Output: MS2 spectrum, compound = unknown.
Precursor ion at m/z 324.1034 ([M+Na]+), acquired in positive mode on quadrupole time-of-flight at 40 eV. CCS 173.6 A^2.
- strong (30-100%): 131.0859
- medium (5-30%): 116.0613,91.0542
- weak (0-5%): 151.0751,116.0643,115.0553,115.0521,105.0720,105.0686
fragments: 131.0859 C10H11+, 116.0613 C9H8+, 91.0542 C7H7+
diagnostic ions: 91.0542 = benzyl/tropylium
formula: C17H19NO2S
rdbe: 9
groups: sulfonamide; benzene ring
smiles: c12cc(C)ccc1C(NS(=O)(=O)c1ccc(C)cc1)CC2
